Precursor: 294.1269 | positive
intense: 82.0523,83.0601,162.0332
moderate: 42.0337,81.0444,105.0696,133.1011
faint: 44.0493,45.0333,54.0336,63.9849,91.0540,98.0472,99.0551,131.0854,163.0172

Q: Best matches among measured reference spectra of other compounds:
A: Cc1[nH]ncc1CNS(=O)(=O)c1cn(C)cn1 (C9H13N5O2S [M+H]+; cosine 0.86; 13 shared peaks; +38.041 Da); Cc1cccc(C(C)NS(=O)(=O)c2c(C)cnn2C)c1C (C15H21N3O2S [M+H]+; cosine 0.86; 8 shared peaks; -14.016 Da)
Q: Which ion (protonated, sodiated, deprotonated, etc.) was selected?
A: [M+H]+
Q: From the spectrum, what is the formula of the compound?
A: C14H19N3O2S
Q: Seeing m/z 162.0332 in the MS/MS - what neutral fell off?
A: C10H12
Q: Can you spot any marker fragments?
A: 91.0540 = benzyl/tropylium
Q: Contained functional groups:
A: sulfonamide; benzene ring; imidazole
Q: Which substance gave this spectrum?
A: N-[1-(3,5-dimethylphenyl)ethyl]-1-methyl-1H-imidazole-4-sulfonamide
Q: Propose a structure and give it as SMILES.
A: Cc1cc(C)cc(C(C)NS(=O)(=O)c2cn(C)cn2)c1
Q: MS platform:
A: Orbitrap ID-X
Q: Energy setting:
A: NCE 60
